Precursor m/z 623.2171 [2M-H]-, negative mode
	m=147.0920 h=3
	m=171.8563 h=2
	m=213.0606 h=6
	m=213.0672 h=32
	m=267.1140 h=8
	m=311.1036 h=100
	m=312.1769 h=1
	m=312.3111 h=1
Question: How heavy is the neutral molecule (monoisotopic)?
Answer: 312.1110
Question: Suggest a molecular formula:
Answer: C17H16N2O4
Question: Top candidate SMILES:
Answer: c1ccncc1Oc1ccccc1C(=O)N1CCC(C(=O)O)C1
Question: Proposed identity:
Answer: 1-[2-(pyridin-3-yloxy)benzoyl]pyrrolidine-3-carboxylic acid
Question: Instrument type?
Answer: Bruker timsTOF Pro 2
Question: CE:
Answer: 40 eV
Question: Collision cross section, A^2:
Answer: 253.4
